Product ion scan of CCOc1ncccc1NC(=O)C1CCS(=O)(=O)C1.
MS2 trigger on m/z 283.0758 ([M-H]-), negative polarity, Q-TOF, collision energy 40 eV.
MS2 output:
90.9857 <1.00> 135.0199 <0.76> 63.9625 <0.63> 109.0403 <0.44> 189.0661 <0.23> 191.0820 <0.17> 64.9698 <0.11> 173.0711 <0.09> 108.0345 <0.07> 108.0319 <0.06> 119.0248 <0.04> 146.0603 <0.02>
CCS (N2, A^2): 165.0
